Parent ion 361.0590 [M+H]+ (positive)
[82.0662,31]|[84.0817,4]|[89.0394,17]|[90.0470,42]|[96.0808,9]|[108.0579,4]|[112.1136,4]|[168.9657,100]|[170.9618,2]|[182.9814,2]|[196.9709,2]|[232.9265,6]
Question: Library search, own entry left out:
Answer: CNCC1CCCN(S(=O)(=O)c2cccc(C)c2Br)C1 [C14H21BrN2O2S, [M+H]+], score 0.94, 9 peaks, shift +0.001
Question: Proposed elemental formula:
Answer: C14H21BrN2O2S
Question: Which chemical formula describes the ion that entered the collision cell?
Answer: C14H22BrN2O2S+
Question: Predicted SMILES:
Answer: CNCC1CCCN(S(=O)(=O)c2cccc(Br)c2C)C1
Question: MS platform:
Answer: Bruker timsTOF Pro 2
Question: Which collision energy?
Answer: 60 eV
Question: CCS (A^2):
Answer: 171.8
